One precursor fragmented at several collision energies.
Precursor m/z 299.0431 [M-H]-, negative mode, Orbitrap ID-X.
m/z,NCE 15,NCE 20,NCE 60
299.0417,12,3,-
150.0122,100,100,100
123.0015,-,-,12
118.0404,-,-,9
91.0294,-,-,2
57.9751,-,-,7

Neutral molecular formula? C14H12N4S2. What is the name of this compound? 1-(2,1,3-benzothiadiazol-5-yl)-3-(4-methylphenyl)thiourea. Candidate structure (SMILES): Cc1ccc(NC(=S)Nc2ccc3nsnc3c2)cc1.
